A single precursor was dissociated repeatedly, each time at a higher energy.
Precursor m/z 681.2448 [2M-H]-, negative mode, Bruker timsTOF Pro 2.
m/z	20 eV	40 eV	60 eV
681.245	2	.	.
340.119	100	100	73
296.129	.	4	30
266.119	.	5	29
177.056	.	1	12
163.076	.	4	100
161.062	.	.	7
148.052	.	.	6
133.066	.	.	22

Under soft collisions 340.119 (C19H18NO5-) leads; under hard collisions 163.076 (C10H11O2-) leads.
Which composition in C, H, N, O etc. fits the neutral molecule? C19H19NO5
What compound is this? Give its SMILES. COc1ccc2c(c1)OCC(C(=O)NCc1cccc(C(=O)O)c1)C2
What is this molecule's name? 3-{[(7-methoxy-3,4-dihydro-2H-1-benzopyran-3-yl)formamido]methyl}benzoic acid
